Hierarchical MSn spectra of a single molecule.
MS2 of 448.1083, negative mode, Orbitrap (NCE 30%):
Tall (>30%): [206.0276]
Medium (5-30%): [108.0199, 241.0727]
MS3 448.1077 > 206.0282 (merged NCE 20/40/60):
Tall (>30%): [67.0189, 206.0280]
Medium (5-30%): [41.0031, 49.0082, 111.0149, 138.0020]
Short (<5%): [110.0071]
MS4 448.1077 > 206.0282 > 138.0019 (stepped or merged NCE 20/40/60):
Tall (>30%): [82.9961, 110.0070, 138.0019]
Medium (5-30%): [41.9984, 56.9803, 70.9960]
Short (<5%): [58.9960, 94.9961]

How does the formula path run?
C22H18N5O4S- -(C12H10N4O2)-> C10H8NO2S- -(C4H4O)-> C6H4NOS-
adduct	[M-H]-
formula	C22H19N5O4S
smiles	Cc1cc(NC(=O)c2ccco2)sc1C(=O)NC(C(=O)Nc1cn[nH]c1)c1ccccc1
